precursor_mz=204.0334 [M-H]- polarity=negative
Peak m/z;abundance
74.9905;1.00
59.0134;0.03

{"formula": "C7H11NO4S", "diagnostic_ions": "59.0134 = acetate or sugar cross-ring ion", "smiles": "CC(=O)NC(CSC(C)=O)C(=O)O", "name": "Dacisteine", "instrument": "Orbitrap ID-X", "collision_energy": "NCE 60%"}
